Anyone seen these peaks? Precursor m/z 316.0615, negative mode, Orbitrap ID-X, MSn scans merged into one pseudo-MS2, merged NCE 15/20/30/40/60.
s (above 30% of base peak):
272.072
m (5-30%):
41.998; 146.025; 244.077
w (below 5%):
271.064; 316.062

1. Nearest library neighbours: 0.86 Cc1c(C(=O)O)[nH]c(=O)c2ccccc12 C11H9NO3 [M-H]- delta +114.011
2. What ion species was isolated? [M-H]-
3. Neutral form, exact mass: 317.0688
4. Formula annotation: C19H11NO4
5. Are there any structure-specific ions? 41.998 = cyanate
6. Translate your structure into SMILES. O=C(O)c1cc2ccccc2cc1N1C(=O)c2ccccc2C1=O
7. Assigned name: 3-(1,3-dioxo-1,3-dihydro-2H-isoindol-2-yl)-2-naphthoic acid
